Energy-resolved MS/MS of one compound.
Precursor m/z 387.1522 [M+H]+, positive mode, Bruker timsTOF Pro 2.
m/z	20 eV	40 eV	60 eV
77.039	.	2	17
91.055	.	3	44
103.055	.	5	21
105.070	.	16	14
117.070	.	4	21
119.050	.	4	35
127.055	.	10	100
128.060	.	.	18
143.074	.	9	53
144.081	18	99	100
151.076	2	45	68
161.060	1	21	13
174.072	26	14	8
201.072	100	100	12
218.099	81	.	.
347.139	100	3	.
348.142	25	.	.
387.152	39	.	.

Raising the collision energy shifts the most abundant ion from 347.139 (C21H19N2O3+) to 144.081 (C10H10N+).
Write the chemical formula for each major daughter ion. 347.139 C21H19N2O3+; 218.099 C10H14F2NO2+; 201.072 C10H11F2O2+; 161.060 C10H9O2+; 151.076 C9H11O2+; 144.081 C10H10N+; 127.055 C7H8FO+; 119.050 C8H7O+. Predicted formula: C21H20F2N2O3. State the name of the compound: 3-{2-[4-(difluoromethoxy)-3-methoxyphenyl]ethyl}-1-(naphthalen-1-yl)urea. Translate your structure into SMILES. COc1cc(CCNC(=O)Nc2cccc3ccccc23)ccc1OC(F)F.
